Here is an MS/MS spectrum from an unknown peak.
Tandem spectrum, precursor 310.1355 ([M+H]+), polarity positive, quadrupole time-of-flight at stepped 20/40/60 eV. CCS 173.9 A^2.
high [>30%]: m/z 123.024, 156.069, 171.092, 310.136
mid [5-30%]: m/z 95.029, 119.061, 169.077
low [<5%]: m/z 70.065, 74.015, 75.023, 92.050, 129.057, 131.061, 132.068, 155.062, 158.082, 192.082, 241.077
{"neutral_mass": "309.1277", "formula": "C18H16FN3O", "rdbe": "12", "groups": "amide; benzene ring; pyrrolidine; imidazole; aryl fluoride", "smiles": "O=C(c1cccc(F)c1)N1CCCC1c1nc2ccccc2[nH]1"}
